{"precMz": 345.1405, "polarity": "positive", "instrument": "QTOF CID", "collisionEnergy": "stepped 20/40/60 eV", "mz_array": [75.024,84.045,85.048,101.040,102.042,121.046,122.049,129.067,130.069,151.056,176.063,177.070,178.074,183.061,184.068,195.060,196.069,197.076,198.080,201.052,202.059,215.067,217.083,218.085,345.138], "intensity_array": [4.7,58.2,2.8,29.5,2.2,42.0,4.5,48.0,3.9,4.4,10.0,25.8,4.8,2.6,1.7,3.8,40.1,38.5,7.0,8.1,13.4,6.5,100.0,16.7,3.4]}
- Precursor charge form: [M+H]+
- Formula: C19H18F2N2O2
- Proposed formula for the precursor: C19H19F2N2O2+
- Which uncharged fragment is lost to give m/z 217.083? C5H8N2O2
- Best-matching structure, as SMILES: c1(F)cccc(CC(NC(=O)C2CCC(=O)N2)c2cccc(F)c2)c1
- Chemical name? (2R)-N-[1,2-bis(3-fluorophenyl)ethyl]-5-oxopyrrolidine-2-carboxamide
